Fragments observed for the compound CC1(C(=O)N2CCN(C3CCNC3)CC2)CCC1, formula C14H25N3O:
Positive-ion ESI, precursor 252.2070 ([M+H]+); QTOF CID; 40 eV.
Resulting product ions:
strong (>30%): 69.070
medium (5-30%): 70.065 83.060 84.068 112.075 138.092 140.107 224.180
weak (<5%): 67.054 68.049 87.093 139.123
Ion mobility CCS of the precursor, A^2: 162.8
